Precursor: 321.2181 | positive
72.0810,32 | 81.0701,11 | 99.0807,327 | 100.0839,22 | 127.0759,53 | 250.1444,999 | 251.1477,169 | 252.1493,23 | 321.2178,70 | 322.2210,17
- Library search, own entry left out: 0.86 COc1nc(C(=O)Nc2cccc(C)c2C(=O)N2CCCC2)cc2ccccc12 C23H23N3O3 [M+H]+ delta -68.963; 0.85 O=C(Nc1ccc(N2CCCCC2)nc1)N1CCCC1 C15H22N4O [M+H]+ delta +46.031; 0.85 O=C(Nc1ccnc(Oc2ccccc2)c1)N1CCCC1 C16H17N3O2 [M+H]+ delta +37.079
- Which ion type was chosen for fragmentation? [M+H]+
- Elemental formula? C18H28N2O3
- Putative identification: 4-methyl-N-[2-(5-methylfuran-2-yl)-2-(pyrrolidin-1-yl)ethyl]oxane-4-carboxamide
- Structure, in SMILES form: Cc1ccc(C(CNC(=O)C2(C)CCOCC2)N2CCCC2)o1
- Which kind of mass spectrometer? Bruker timsTOF Pro 2
- CE: 20 eV
- CCS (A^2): 179.0
